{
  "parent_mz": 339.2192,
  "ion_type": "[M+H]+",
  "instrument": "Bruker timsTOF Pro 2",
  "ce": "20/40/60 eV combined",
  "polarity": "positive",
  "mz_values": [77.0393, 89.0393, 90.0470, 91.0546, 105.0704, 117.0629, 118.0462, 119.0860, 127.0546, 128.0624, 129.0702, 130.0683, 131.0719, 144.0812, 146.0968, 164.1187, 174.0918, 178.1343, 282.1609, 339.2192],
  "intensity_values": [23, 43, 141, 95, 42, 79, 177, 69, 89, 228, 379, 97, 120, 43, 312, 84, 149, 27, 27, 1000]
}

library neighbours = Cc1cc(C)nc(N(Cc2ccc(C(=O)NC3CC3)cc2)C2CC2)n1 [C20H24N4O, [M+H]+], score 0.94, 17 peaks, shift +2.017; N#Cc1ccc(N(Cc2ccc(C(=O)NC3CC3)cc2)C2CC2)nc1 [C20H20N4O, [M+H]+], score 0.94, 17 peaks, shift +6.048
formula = C20H26N4O
fragments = 174.0918 C11H12NO+, 146.0968 C10H12N+, 131.0719 C9H9N+, 91.0546 C7H7+, 90.0470 C7H6+
diagnostic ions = 91.0546 = benzyl/tropylium, 77.0393 = phenyl
smiles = c1(N(C)Cc2ccc(C(=O)NC3CC3)cc2)nc(CC)cc(CC)n1
